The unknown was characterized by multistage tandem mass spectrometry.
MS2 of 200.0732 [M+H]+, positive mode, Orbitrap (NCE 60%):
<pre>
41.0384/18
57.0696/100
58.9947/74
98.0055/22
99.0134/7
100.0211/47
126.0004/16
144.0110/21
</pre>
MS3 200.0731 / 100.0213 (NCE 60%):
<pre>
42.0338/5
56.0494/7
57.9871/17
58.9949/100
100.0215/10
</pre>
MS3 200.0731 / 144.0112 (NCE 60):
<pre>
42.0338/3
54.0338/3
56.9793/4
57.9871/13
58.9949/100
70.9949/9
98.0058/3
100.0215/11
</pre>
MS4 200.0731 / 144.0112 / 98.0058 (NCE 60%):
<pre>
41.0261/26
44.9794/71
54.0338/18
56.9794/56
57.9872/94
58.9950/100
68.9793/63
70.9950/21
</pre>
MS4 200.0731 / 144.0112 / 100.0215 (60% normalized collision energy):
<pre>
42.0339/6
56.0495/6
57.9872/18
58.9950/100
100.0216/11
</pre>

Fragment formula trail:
C9H14NO2S+, minus C5H8O2 gives C4H6NS+
C9H14NO2S+, minus C4H8 gives C5H6NO2S+, minus CH2O2 gives C4H4NS+
C9H14NO2S+, minus C4H8 gives C5H6NO2S+, minus CO2 gives C4H6NS+
Formula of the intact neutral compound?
C9H13NO2S
Structure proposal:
C(C)(C)(C)Cc1ncc(C(=O)O)s1
